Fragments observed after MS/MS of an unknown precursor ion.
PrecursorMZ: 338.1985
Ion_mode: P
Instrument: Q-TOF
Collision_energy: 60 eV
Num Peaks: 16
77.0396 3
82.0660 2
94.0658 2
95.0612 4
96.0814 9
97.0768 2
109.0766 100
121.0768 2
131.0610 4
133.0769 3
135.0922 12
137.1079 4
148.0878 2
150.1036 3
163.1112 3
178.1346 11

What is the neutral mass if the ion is [M+H]+? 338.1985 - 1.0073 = 337.1912 Da.
Considering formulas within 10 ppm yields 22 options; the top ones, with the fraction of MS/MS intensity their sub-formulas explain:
C16H24FN5O2 -0.5 ppm, 100%
C17H28N3O2P -2.0 ppm, 100%
C18H28ClN3O -2.6 ppm, 98%
C19H23N5O +2.9 ppm, 98%
C16H27N5OS -7.1 ppm, 98%
Fragment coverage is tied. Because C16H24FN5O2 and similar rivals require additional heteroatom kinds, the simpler C19H23N5O is chosen (+2.9 ppm; RDBE 11).
Can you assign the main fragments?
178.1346 C10H16N3+, loss of C9H8N2O
137.1079 C8H13N2+, loss of C11H11N3O
135.0922 C8H11N2+, loss of C11H13N3O
131.0610 C8H7N2+, loss of C11H17N3O
109.0766 C6H9N2+, loss of C13H15N3O
96.0814 C6H10N+, loss of C13H14N4O
95.0612 C5H7N2+, loss of C14H17N3O
Parts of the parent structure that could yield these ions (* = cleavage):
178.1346 *CN1CCCC(c2nccn2C)C1
96.0814 *CN1CCCC(*)C1
95.0612 *C(*)c1nccn1C
Spectrum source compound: Cn1ccnc1C1CCCN(CCc2nc(-c3ccccc3)no2)C1, C19H23N5O.
